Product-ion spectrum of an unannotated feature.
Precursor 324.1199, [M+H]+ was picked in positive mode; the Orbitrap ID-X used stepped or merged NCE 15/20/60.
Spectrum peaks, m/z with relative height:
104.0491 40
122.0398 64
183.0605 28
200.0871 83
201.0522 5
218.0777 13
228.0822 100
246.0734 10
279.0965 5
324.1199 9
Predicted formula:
C20H15F2NO
What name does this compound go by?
Senicapoc
Which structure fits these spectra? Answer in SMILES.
c1cc(C(C(N)=O)(c2ccccc2)c2ccc(F)cc2)ccc1F
